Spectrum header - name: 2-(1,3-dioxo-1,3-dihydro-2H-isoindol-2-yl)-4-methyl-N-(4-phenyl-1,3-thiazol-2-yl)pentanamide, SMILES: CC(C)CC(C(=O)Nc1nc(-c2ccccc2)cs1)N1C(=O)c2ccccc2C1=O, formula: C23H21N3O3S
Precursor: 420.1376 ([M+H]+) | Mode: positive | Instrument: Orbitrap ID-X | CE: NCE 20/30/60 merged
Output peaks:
(160.0390 1.000) <C9H6NO2+>
(216.1020 0.475) <C13H14NO2+>
(420.1376 0.409) <C23H22N3O3S+>
(177.0481 0.165) <C9H9N2S+>
(148.0390 0.058) <C8H6NO2+>
(174.0548 0.053) <C10H8NO2+>
(130.0283 0.046)
(374.1319 0.027) <C22H20N3OS+>
(69.0696 0.024) <C5H9+>
